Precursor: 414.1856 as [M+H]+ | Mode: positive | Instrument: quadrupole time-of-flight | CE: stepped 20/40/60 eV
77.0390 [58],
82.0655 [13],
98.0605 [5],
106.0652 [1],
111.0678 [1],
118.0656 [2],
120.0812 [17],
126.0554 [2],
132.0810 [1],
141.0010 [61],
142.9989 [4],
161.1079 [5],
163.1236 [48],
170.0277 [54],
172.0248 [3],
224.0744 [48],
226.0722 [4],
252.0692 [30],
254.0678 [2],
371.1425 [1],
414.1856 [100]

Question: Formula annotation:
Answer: C22H27N3O3S
Question: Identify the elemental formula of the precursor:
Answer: C22H28N3O3S+
Question: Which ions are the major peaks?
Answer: 170.0277 C7H8NO2S+; 141.0010 C6H5O2S+; 77.0390 C6H5+
Question: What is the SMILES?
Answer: O=C(C1CCN(S(=O)(=O)c2ccccc2)CC1)N1CCN(c2ccccc2)CC1
